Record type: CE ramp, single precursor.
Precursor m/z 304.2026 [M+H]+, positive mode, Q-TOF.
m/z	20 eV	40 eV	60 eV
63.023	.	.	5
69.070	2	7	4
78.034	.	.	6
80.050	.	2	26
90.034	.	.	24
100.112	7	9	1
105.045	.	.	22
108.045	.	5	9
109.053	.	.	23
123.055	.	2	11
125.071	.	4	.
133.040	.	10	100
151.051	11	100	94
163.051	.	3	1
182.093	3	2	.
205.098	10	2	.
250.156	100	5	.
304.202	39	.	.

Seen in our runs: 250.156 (C13H20N3O2+) tops the low-energy scan, 133.040 (C7H5N2O+) tops the high-energy scan.
1. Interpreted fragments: 250.156 C13H20N3O2+; 151.051 C7H7N2O2+; 133.040 C7H5N2O+; 123.055 C6H7N2O+; 109.053 C6H7NO+; 105.045 C6H5N2+; 90.034 C6H4N+; 80.050 C5H6N+
2. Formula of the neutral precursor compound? C17H25N3O2
3. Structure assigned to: 3-(cyclobutylmethyl)-1-{[2-(cyclopropylmethoxy)pyridin-4-yl]methyl}-3-methylurea
4. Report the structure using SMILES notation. CN(CC1CCC1)C(=O)NCc1ccnc(OCC2CC2)c1
